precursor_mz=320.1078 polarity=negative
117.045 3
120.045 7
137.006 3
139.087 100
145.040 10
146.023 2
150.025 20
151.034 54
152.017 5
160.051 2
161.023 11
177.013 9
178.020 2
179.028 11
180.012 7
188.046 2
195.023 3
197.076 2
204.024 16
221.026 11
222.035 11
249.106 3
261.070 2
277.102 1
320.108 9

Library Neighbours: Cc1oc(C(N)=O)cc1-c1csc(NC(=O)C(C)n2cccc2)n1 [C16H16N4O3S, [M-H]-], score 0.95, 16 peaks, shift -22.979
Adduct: [M-H]-
Neutral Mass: 321.1147
Formula: C15H19N3O3S
Precursor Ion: C15H18N3O3S-
Fragments: 222.035 C9H8N3O2S-; 204.024 C9H6N3OS-; 179.028 C8H7N2OS-; 151.034 C7H7N2S-; 150.025 C7H6N2S-
Smiles: CCC(C)CC(=O)Nc1nc(-c2cc(C(N)=O)oc2C)cs1
Instrument: Bruker timsTOF Pro 2
Collision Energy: 40 eV
Ccs: 184.7
